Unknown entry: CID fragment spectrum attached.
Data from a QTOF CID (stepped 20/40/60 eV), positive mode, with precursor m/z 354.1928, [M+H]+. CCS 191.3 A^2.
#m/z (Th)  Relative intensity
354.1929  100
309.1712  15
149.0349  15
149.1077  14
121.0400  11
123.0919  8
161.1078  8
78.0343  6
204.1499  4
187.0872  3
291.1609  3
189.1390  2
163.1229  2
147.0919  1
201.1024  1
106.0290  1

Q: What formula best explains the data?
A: C19H23N5O2
Q: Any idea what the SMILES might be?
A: NC(=O)c1ccc(C(=O)N2CCC(c3ncc4n3CCCC4)CC2)cn1
